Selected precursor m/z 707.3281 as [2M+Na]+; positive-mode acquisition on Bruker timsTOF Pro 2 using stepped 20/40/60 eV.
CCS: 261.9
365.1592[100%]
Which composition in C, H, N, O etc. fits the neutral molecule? C18H22N4O3. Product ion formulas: 365.1592 C18H22N4NaO3+. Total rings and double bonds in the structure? 10.
